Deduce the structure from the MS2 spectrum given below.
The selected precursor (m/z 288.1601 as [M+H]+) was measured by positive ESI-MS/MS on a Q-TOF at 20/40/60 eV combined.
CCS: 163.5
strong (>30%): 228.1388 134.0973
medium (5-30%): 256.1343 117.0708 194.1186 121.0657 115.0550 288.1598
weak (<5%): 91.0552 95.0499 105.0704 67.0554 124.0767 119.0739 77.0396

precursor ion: C17H22NO3+
formula: C17H21NO3
groups: ester; amide; methoxy; benzene ring
smiles: COC(=O)C(C)(CNC(=O)C1CC=CC1)c1ccccc1
name: methyl 3-[(cyclopent-3-en-1-yl)formamido]-2-methyl-2-phenylpropanoate
